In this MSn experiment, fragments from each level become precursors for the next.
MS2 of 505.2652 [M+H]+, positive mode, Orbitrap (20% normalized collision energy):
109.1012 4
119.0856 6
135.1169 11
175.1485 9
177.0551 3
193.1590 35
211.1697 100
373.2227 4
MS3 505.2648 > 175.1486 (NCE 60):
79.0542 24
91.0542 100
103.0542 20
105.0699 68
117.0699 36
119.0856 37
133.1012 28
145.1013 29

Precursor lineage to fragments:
C24H41O11+ -(C11H22O11)-> C13H19+
formula	C24H40O11
np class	Terpenoids > Apocarotenoids
smiles	CC1=CC(=O)CC(C)(C)C1CCC(C)OC1OC(COC2OCC(O)C(O)C2O)C(O)C(O)C1O
main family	Celastraceae
